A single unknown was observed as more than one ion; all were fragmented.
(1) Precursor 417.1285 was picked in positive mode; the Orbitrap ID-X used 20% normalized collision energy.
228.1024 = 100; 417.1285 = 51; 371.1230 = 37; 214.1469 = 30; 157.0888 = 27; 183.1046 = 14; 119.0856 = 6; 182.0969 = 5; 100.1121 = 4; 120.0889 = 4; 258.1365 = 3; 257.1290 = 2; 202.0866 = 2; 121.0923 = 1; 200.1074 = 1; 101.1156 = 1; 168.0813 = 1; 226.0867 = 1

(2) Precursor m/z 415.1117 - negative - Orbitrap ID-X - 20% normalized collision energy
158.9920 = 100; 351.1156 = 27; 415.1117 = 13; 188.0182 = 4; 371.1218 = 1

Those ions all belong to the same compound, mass 416.1212 from 417.1285 as [M+H]+; 416.1190 from 415.1117 as [M-H]-.
1. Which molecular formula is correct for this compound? C21H21FN2O4S
2. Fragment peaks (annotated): from the [M-H]- precursor, 188.0182 C7H7FNO2S-, 158.9920 C6H4FO2S-
3. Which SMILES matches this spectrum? CN(C1CCc2c(CC(=O)O)c3ccccc3n2C1)S(=O)(=O)c1ccc(F)cc1
